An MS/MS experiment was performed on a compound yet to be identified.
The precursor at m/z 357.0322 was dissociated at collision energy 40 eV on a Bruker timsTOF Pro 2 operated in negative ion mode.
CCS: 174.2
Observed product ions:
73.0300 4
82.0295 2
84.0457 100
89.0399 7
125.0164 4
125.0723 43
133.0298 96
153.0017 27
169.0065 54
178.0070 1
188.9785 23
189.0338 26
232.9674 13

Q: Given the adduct [M-H]-, what is the neutral mass? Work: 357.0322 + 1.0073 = 358.0395 Da.
Searched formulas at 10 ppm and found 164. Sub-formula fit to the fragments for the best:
C9H12F2N4O7S 0.0 ppm, 100%
C12H9ClF2N6O3 +0.6 ppm, 100%
C11H9F2N6O4P +1.1 ppm, 100%
C14H15ClN2O5S +1.3 ppm, 100%
Explained-intensity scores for C14H15ClN2O5S and C9H12F2N4O7S are indistinguishable; the molecular formula is C14H15ClN2O5S (+1.3 ppm, RDBE 8).
Observed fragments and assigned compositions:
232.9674 C8H6ClO4S-, loss of C6H8N2O
189.0338 C6H9N2O3S-, loss of C8H5ClO2
188.9785 C7H6ClO2S-, loss of C7H8N2O3
169.0065 C8H6ClO2-, loss of C6H8N2O3S
153.0017 C7H5O2S-, loss of C7H9ClN2O3
133.0298 C8H5O2-, loss of C6H9ClN2O3S
125.0723 C6H9N2O-, loss of C8H5ClO4S
89.0399 C7H5-, loss of C7H9ClN2O5S
84.0457 C4H6NO-, loss of C10H8ClNO4S
Matched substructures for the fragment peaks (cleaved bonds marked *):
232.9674 *S(=O)(=O)c1cc(Cl)cc(C(=O)O)c1C
189.0338 *S(=O)(=O)Nc1c(C)noc1CC
188.9785 *c1cc(Cl)cc(S(*)(=O)=O)c1C
169.0065 *c1cc(Cl)cc(C(=O)O)c1C
The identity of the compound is c1(C)noc(CC)c1NS(=O)(=O)c1cc(Cl)cc(C(=O)O)c1C, formula C14H15ClN2O5S.
